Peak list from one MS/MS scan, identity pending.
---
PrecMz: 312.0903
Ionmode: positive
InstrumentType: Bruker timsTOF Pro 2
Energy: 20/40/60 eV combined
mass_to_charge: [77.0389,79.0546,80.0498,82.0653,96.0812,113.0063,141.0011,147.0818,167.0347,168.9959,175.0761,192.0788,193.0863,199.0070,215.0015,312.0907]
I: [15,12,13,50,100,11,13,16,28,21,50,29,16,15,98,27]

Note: [M+H]+ assumed; M = 312.0903 - 1.0073 = 311.0830 Da.
My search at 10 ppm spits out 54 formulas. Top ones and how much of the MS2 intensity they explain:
C14H17NO5S +0.9 ppm, 100%
C8H18N5O4PS +4.2 ppm, 100%
C10H10F5N5O +7.9 ppm, 97%
Tied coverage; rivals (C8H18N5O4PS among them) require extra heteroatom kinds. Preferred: C14H17NO5S, +0.9 ppm, RDBE 7.
Interpretation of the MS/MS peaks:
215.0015 C8H7O5S+, loss of C6H11N
199.0070 C8H7O4S+, loss of C6H11NO
168.9959 C7H5O3S+, loss of C7H13NO2
141.0011 C6H5O2S+, loss of C8H13NO3
96.0812 C6H10N+, loss of C8H8O5S
82.0653 C5H8N+, loss of C9H10O5S
80.0498 C5H6N+, loss of C9H12O5S
79.0546 C6H7+, loss of C8H11NO5S
77.0389 C6H5+, loss of C8H13NO5S; phenyl
Observed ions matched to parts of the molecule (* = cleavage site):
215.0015 *S(=O)(=O)c1ccc(C(=O)O)cc1OC
199.0070 *C(=O)c1ccc(S(*)(=O)=O)c(OC)c1
168.9959 *c1ccc(S(*)(=O)=O)c(OC)c1
96.0812 *N(CC=C)C1CC1
Solution: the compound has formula C14H17NO5S and SMILES C=CCN(C1CC1)S(=O)(=O)c1ccc(C(=O)O)cc1OC.
